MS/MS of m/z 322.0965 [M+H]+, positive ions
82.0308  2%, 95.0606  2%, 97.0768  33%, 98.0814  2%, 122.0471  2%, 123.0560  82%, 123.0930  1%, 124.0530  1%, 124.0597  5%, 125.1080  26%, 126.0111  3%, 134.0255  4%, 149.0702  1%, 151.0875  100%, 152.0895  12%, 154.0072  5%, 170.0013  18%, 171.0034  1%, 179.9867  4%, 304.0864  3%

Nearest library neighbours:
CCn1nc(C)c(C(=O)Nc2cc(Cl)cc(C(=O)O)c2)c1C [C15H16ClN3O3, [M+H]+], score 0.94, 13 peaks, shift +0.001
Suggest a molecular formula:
C15H16ClN3O3
Which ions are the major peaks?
170.0013 C7H5ClNO2+; 151.0875 C8H11N2O+; 125.1080 C7H13N2+; 123.0560 C6H7N2O+; 97.0768 C5H9N2+
The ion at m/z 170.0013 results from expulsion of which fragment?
C8H12N2O
Count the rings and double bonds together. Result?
9
SMILES:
CCn1nc(C)c(C(=O)Nc2ccc(Cl)c(C(=O)O)c2)c1C
Instrument:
Bruker timsTOF Pro 2
CE:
40 eV
